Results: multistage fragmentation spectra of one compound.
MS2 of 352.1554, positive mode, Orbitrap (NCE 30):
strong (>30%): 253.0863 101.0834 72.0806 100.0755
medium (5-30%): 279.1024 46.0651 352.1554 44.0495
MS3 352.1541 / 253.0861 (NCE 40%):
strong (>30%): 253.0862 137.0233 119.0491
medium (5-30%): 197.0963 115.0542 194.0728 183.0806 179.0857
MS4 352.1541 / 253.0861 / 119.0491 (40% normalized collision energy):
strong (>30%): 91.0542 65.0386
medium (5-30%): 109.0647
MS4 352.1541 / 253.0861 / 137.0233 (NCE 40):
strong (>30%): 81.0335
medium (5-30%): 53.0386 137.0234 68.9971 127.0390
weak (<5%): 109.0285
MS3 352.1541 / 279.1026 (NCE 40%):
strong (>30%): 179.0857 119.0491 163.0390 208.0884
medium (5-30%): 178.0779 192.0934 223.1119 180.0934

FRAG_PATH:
C21H22NO4+, minus C5H9NO gives C16H13O3+, minus C8H6O2 gives C8H7O+
C21H22NO4+, minus C3H7NO gives C18H15O3+
Adduct: [M+H]+
Formula: C21H21NO4
Smiles: Cc1ccccc1-c1cc(=O)oc2cc(OC(C)C(=O)N(C)C)ccc12
Name: IMT1
